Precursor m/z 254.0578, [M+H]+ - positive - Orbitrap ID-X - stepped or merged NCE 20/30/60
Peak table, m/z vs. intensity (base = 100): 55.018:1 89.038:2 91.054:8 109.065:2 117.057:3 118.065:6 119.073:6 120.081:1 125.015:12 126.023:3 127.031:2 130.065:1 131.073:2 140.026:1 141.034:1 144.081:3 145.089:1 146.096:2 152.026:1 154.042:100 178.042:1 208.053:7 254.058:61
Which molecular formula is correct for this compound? C12H12ClNO3. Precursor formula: C12H13ClNO3+. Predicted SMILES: O=C1CC(C(=O)O)CN1c1cc(Cl)ccc1C.
